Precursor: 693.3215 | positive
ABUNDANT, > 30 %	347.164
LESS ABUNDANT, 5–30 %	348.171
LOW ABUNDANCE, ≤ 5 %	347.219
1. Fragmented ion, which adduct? [2M+H]+
2. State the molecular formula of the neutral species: C18H23ClN4O
3. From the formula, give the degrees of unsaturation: 9
4. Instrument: Bruker timsTOF Pro 2
5. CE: 20 eV
